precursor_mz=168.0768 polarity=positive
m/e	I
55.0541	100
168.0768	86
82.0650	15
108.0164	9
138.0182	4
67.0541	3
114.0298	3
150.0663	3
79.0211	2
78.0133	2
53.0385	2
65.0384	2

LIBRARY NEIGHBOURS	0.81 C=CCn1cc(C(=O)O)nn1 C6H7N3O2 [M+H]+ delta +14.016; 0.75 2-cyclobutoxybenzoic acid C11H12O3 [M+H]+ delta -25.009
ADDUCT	[M+H]+
FORMULA	C7H9N3O2
FRAGMENTS	55.0541 C4H7+
RDBE	5
GROUPS	carboxylic acid
SMILES	O=C(O)c1cn(C2CCC2)nn1
NAME	1-cyclobutyl-1H-1,2,3-triazole-4-carboxylic acid
INSTRUMENT	Orbitrap ID-X
COLLISION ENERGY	NCE 20%
